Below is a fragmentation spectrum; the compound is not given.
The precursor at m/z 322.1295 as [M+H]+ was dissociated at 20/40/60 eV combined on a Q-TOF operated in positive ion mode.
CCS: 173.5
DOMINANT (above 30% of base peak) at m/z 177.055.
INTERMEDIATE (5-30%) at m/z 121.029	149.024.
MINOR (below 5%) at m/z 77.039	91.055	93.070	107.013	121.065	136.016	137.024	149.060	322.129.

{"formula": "C16H19NO6", "smiles": "O=C(O)CC1COCCN1C(=O)c1ccc2c(c1)OCCCO2"}
